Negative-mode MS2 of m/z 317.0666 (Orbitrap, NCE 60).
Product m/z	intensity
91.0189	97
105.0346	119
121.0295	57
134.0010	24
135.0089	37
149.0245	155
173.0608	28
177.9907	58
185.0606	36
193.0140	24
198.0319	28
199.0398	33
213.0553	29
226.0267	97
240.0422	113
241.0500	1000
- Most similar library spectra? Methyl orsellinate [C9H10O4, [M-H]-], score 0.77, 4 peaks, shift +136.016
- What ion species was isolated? [M-H]-
- Possible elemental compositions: C16H14O7 (-0.2 ppm), C7H16F2N6O2S2 (-1.7 ppm), C9H14N6O5S (-2.4 ppm), C10H20Cl2N2O5 (-3.3 ppm), C13H6N10O (+4.0 ppm); 42 CHNOPSFCl formulas within 5 ppm
- Determine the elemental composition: C16H14O7
- What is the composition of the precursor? C16H13O7-
- Which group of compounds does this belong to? Benzenoids > Benzene and substituted derivatives > Benzophenones
- Structural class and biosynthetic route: Polyketides / Aromatic polyketides / Benzophenones
- Deduced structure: COC(=O)c1cc(O)cc(O)c1C(=O)c1c(O)cc(C)cc1O
- What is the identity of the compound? methyl 2-(2,6-dihydroxy-4-methylbenzoyl)-3,5-dihydroxybenzoate
- Where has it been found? Aspergillus wentii
